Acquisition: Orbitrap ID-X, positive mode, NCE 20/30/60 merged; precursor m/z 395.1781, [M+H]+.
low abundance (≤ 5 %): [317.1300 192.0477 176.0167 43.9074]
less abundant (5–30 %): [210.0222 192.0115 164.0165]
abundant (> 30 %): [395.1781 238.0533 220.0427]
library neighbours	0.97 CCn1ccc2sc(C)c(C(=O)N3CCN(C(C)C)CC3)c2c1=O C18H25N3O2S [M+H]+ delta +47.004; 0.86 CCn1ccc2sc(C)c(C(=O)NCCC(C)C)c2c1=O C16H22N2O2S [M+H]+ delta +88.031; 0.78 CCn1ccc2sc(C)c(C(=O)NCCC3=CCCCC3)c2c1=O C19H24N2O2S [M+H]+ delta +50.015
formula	C23H26N2O2S
precursor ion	C23H27N2O2S+
fragments	220.0427 C11H10NO2S+; 192.0477 C10H10NOS+; 192.0115 C9H6NO2S+; 176.0167 C9H6NOS+; 164.0165 C8H6NOS+
name	3-(4-BENZYLPIPERIDINE-1-CARBONYL)-5-ETHYL-2-METHYL-4H,5H-THIENO[3,2-C]PYRIDIN-4-ONE
smiles	c1ccccc1CC1CCN(C(=O)c2c(C)sc3ccn(CC)c(=O)c23)CC1
